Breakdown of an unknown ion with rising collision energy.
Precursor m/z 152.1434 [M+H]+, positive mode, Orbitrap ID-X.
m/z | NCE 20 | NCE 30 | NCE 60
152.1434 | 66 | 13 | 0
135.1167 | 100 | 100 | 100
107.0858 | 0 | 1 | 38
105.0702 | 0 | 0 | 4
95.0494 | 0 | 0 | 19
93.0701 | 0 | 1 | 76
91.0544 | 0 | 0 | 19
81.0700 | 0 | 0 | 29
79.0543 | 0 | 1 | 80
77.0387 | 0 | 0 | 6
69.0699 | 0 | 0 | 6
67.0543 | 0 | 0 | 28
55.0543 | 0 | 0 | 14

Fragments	135.1167 C10H15+; 107.0858 C8H11+; 93.0701 C7H9+; 91.0544 C7H7+; 81.0700 C6H9+; 79.0543 C6H7+
Formula	C10H17N
Class	Amines
Name	amantadine
Smiles	NC12CC3CC(CC(C3)C1)C2
